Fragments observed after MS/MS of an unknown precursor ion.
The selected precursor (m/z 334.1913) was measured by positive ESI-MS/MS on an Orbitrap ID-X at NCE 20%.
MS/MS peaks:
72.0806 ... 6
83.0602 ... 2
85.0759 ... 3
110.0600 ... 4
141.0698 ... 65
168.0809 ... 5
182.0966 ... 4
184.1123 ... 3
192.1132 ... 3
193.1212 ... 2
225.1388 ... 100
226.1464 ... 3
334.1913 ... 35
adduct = [M+H]+
formula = C21H23N3O
smiles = C1CN(Cc2cccc3ccccc23)CCN1N=C(C)c1ccco1
